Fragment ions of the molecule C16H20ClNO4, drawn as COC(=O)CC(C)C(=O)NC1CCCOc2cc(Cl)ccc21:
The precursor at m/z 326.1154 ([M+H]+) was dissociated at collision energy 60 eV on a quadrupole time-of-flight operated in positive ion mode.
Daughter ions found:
- 30-100%: 125.016 131.050 141.010 145.065 146.073
- 5-30%: 91.055 115.055 116.063 117.070 127.055 128.062
- 0-5%: 77.039 89.040 99.000 103.055 113.015 144.057
Ion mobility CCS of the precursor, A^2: 175.9
